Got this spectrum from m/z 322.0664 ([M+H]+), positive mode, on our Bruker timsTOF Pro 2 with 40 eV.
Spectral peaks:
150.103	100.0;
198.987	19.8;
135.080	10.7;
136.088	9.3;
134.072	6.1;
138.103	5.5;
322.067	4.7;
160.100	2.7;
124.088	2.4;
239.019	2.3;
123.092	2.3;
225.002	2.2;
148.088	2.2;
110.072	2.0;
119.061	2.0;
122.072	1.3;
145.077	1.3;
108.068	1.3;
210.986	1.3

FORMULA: C13H16BrN5
SMILES: Cn1cnnc1C1CCCN(c2ncccc2Br)C1
